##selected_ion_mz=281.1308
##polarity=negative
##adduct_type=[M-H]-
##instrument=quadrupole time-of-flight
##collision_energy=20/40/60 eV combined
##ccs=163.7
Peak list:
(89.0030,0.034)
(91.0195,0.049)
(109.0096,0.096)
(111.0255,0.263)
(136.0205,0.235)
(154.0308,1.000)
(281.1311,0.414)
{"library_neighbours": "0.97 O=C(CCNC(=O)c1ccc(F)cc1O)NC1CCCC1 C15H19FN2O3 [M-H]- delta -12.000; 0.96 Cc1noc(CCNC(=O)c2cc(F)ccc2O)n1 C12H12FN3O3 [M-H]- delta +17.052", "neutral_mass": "282.1380", "candidate_formulas": "C14H19FN2O3 (+0.4 ppm), C12H24FO4P (-5.5 ppm), C14H22ClF3 (+6.6 ppm), C22H18 (-9.8 ppm); 25 CHNOPSFCl formulas within 10 ppm", "formula": "C14H19FN2O3", "groups": "amide; phenol; benzene ring; aryl fluoride", "smiles": "CCN(CC)C(=O)CCNC(=O)c1ccc(F)cc1O", "name": "N,N-diethyl-3-[(4-fluoro-2-hydroxyphenyl)formamido]propanamide"}
